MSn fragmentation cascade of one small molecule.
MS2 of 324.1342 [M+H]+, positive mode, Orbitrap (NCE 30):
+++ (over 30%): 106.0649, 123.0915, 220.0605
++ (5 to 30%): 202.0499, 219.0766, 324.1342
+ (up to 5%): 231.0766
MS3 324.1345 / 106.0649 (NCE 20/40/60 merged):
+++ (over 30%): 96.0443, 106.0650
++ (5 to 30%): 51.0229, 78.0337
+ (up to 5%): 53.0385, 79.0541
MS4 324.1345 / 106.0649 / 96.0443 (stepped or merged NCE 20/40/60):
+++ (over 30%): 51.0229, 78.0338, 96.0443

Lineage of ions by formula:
C18H18N3O3+, minus C11H10N2O3 gives C7H8N+
Q: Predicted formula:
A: C18H17N3O3
Q: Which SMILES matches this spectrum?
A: COc1ccc2c(=O)c(C(=O)NCCc3ccccn3)c[nH]c2c1
